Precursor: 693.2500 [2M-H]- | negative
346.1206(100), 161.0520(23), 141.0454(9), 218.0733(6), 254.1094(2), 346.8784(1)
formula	C17H18FN3O4
fragments	346.1206 C17H17FN3O4-, 161.0520 C9H6FN2-, 141.0454 C9H5N2-
smiles	O=C(O)CN(C(=O)c1ccn(-c2ccccc2F)n1)C1CCOCC1
instrument	Bruker timsTOF Pro 2
collision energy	stepped 20/40/60 eV
ccs	250.4
